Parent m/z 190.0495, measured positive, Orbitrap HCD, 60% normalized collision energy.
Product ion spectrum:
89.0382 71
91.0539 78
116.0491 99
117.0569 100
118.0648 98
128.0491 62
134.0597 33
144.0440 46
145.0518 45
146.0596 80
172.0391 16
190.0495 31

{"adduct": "[M+H]+", "neutral_mass": "189.0426", "precursor_ion": "C10H8NO3+", "fragments": "146.0596 C9H8NO+, 145.0518 C9H7NO+, 144.0440 C9H6NO+, 128.0491 C9H6N+, 118.0648 C8H8N+, 117.0569 C8H7N+, 116.0491 C8H6N+, 89.0382 C7H5+", "neutral_losses": "CO2 (carbon dioxide) to 146.0596; CH2O2 (formic acid (or H2O + CO)) to 144.0440", "formula": "C10H7NO3", "rdbe": "8", "groups": "carboxylic acid, benzene ring", "smiles": "O=C(O)c1cccc(-c2cnco2)c1", "name": "3-(1,3-oxazol-5-yl)benzoic Acid"}
